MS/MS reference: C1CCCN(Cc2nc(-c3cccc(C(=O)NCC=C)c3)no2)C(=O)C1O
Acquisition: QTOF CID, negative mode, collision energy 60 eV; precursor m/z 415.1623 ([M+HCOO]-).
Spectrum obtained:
30-100%: [210.088, 200.083, 182.093, 128.071, 102.035, 100.076, 98.060]
5-30%: [164.084, 158.049, 82.065]
Ion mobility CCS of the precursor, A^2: 198.3
